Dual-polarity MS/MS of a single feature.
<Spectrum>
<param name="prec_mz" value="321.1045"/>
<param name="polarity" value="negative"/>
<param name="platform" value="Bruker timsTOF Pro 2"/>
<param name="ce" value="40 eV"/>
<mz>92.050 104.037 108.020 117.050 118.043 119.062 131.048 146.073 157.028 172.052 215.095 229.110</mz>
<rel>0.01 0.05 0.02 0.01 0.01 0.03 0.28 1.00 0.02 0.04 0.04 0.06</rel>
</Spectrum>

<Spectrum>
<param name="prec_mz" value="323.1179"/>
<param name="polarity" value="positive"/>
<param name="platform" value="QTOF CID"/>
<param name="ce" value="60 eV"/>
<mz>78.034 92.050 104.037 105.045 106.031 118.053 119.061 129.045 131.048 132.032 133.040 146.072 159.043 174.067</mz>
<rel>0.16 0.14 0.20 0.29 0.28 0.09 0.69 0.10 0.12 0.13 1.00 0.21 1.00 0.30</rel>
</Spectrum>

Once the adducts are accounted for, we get 322.1118 from 321.1045 as [M-H]-, 322.1106 from 323.1179 as [M+H]+.
Formula	C14H18N4O3S
Fragments	from the [M+H]+ precursor, 174.067 C9H8N3O+; 133.040 C7H5N2O+; 119.061 C7H7N2+; 106.031 C3H8NOS+; 105.045 C6H5N2+
Smiles	CC1CN(C(=O)c2c[nH]cc2-c2cnn(C)c2)CCS1(=O)=O
